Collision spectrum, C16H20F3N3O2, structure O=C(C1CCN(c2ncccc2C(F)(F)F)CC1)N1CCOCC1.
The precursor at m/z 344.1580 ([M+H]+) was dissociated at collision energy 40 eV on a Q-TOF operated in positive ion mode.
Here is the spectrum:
peakList <- data.frame(mz = c(88.0765, 128.0312, 155.0424, 163.0485, 175.0485, 182.1183, 199.0671, 201.0643, 227.0801, 229.0954, 239.0800, 257.0903),
  abundance = c(79, 68, 100, 75, 1000, 216, 52, 123, 104, 343, 70, 405),
  ann = c("C4H10NO+", "C6H4F2N+", NA, "C6H6F3N2+", "C7H6F3N2+", "C10H16NO2+", NA, "C9H8F3N2+", "C11H10F3N2+", "C11H12F3N2+", "C12H10F3N2+", "C12H12F3N2O+"))
